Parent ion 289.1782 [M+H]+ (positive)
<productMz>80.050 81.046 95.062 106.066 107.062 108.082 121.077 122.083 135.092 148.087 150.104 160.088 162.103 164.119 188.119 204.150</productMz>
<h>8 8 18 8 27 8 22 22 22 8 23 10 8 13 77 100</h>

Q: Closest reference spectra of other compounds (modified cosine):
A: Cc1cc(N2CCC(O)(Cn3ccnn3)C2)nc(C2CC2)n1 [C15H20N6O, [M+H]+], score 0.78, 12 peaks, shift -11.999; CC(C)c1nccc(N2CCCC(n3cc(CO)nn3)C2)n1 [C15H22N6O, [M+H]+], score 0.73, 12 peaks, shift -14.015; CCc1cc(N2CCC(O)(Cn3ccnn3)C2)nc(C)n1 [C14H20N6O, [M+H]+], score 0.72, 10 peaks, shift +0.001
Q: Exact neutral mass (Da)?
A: 288.1699
Q: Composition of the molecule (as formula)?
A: C14H20N6O
Q: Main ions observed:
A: 204.150 C12H18N3+, 188.119 C11H14N3+, 164.119 C9H14N3+, 150.104 C8H12N3+, 135.092 C8H11N2+, 122.083 C7H10N2+, 121.077 C7H9N2+, 107.062 C6H7N2+
Q: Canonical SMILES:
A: c1(N2CCC(O)(Cn3ccnn3)C2)ccnc(C(C)C)n1
Q: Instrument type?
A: Bruker timsTOF Pro 2
Q: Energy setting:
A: 60 eV
